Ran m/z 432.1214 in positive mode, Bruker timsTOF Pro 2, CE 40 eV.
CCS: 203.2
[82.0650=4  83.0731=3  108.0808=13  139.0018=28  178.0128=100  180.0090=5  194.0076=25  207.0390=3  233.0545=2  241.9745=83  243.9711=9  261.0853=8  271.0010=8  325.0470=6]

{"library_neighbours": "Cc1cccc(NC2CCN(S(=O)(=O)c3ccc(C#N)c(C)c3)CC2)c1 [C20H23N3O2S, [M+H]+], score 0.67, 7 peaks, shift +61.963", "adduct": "[M+H]+", "neutral_mass": "431.1137", "formula": "C21H22FN3O2S2", "fragments": "241.9745 C9H5FNO2S2+, 178.0128 C9H5FNS+, 108.0808 C7H10N+", "rdbe": "12", "smiles": "Cc1ccccc1NC1CCN(S(=O)(=O)c2csc(-c3ccc(F)cc3)n2)CC1"}
